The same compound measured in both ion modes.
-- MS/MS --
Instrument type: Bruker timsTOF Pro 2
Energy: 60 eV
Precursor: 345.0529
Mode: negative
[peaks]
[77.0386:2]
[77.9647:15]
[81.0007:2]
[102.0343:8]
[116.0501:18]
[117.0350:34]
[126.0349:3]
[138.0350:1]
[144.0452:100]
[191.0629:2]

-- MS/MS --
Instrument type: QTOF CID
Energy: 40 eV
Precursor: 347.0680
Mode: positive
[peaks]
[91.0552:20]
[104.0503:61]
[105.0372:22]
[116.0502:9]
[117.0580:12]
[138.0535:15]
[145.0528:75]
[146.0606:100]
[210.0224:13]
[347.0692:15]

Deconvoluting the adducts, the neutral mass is 346.0602 from 345.0529 as [M-H]-; 346.0607 from 347.0680 as [M+H]+.
What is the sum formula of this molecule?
C14H13F3N2O3S
Assign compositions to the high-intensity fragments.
from the [M+H]+ precursor, 210.0224 C9H8NO3S+; 138.0535 C5H7F3N+
Assigned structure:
O=S(=O)(NC1(CC(F)(F)F)CC1)c1cnc(-c2ccccc2)o1
